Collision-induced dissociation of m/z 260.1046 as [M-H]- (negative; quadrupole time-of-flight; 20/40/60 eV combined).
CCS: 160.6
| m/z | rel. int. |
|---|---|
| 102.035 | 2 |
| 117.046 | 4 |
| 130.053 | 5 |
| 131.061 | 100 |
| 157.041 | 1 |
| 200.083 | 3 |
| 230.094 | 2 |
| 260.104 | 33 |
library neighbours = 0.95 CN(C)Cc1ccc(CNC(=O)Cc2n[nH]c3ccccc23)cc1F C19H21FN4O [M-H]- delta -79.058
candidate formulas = C8H18F3N3OS (-1.5 ppm), C13H15N3O3 (+2.0 ppm), C8H16ClN7O (+5.3 ppm), C11H12FN7 (-7.4 ppm), C13H15F4N (-8.4 ppm); 15 CHNOPSFCl formulas within 10 ppm
formula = C13H15N3O3
fragments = 131.061 C8H7N2-, 130.053 C8H6N2-, 117.046 C7H5N2-
groups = amide, benzene ring, pyrazole
smiles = O=C(Cc1n[nH]c2ccccc12)NCC1COCO1
